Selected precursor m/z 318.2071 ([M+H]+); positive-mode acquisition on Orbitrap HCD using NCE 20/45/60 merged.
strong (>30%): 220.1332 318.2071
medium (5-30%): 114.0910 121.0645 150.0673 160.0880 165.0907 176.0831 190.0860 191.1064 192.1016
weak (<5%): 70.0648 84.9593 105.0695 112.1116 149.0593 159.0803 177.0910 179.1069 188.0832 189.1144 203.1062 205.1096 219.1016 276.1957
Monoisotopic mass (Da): 317.1991. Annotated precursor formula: C19H28NO3+. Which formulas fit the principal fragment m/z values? 220.1332 C13H18NO2+, 191.1064 C12H15O2+, 165.0907 C10H13O2+, 160.0880 C11H12O+, 114.0910 C6H12NO+. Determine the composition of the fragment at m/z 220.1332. C13H18NO2+. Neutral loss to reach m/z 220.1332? C6H10O. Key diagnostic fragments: 121.0645 = methoxybenzyl. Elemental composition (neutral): C19H27NO3. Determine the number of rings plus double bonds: 7. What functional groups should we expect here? ketone, methoxy, tertiary amine, benzene ring. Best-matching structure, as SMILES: CCCCC1CN2CCc3cc(OC)c(OC)cc3C2CC1=O.
